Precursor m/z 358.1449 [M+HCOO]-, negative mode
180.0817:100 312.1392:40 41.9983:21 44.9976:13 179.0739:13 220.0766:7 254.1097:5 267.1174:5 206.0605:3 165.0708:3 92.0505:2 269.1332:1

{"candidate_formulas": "C22H19NO (+0.1 ppm), C12H17F2N7O (+1.4 ppm), C19H20FNO2 (-3.5 ppm), C17H19F4N (+4.3 ppm); 17 CHNOPSFCl formulas within 5 ppm", "formula": "C22H19NO", "fragments": "312.1392 C22H18NO-, 180.0817 C13H10N-, 41.9983 CNO-", "neutral_losses": "CH2O2 (formic acid from the adduct) to 312.1392", "name": "N-(9H-fluoren-2-yl)-3-phenylpropanamide", "smiles": "O=C(CCc1ccccc1)Nc1ccc2c(c1)Cc1ccccc1-2", "instrument": "Orbitrap ID-X, MSn scans merged into one pseudo-MS2", "collision_energy": "stepped or merged NCE 15/20/40/60"}
